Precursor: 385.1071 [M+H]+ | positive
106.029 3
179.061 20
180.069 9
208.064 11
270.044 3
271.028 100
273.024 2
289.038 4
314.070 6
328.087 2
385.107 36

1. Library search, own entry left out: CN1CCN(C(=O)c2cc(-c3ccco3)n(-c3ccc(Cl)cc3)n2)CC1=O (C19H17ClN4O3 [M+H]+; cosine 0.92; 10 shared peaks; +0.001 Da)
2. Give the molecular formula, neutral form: C19H17ClN4O3
3. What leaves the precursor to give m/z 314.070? C3H5NO
4. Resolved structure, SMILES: CN1CCN(C(=O)c2cc(-c3ccco3)n(-c3cccc(Cl)c3)n2)CC1=O
5. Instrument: Bruker timsTOF Pro 2
6. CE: stepped 20/40/60 eV
7. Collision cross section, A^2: 192.7
